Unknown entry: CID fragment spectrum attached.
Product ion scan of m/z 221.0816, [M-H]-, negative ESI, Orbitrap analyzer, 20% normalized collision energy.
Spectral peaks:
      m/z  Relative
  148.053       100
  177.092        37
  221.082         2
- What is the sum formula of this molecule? C12H14O4
- Please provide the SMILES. O(CC)c1ccc2c(c1)CC(C(=O)O)CO2
- Identify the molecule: 6-ethoxy-3,4-dihydro-2H-1-benzopyran-3-carboxylic acid
